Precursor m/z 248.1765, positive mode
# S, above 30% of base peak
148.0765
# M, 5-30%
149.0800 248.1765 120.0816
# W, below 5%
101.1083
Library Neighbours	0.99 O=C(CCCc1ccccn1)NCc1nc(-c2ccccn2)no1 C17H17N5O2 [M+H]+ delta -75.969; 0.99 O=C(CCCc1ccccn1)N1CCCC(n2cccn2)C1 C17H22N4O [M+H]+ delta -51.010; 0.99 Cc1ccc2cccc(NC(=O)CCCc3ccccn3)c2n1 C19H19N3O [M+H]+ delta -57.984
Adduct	[M+H]+
Candidate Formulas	C11H22FN3O2 (-1.5 ppm), C14H21N3O (+3.1 ppm), C12H26NO2P (-3.6 ppm), C7H18FN9 (+9.3 ppm); 5 CHNOPSFCl formulas within 10 ppm
Formula	C14H21N3O
Rdbe	6
Groups	amide; secondary amine; pyridine; piperazine
Smiles	CC1CN(C(=O)CCCc2ccccn2)CCN1
Name	1-(3-methylpiperazin-1-yl)-4-(pyridin-2-yl)butan-1-one
Instrument	Bruker timsTOF Pro 2
Collision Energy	20 eV
Ccs	157.2
